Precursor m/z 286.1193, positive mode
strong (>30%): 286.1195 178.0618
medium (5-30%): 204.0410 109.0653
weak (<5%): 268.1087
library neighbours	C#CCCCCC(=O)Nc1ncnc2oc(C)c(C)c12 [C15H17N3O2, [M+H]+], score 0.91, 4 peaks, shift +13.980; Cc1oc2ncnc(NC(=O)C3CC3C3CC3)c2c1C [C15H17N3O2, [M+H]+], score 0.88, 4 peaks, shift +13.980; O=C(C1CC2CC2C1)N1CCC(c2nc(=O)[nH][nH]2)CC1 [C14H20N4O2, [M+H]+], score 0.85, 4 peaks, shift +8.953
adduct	[M+H]+
formula	C15H15N3O3
groups	amide; benzene ring; imidazole
smiles	O=C(Nc1nc2cc3c(cc2[nH]1)OCO3)C1C2CCCC21
instrument	Bruker timsTOF Pro 2
collision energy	20 eV
ccs	171.1
